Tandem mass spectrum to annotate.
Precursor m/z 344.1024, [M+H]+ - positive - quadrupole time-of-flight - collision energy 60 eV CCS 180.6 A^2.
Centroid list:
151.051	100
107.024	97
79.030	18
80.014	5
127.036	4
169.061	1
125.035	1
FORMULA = C15H13F4N3O2
SMILES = O=C(NC(c1cc(F)ccc1F)C(F)F)c1cn2c(n1)COCC2
